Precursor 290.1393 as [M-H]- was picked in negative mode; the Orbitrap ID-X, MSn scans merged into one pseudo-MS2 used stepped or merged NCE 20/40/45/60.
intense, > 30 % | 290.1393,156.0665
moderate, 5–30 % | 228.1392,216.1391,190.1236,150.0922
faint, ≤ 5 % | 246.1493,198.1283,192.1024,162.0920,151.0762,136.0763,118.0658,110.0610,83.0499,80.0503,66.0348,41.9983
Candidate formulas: C11H22ClN5O2 (+1.3 ppm), C16H21NO4 (-1.7 ppm), C17H22FNS (+3.0 ppm), C9H18FN7O3 (+3.6 ppm), C7H20F3N7S (+4.4 ppm); 9 CHNOPSFCl formulas within 5 ppm. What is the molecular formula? C16H21NO4. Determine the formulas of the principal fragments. 228.1392 C15H18NO-, 216.1391 C14H18NO-, 190.1236 C12H16NO-, 156.0665 C7H10NO3-, 150.0922 C9H12NO-. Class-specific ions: 41.9983 = cyanate. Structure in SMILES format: O=C(O)C1CC2OCCC2N1C(=O)C1CC2C=CC1CC2.
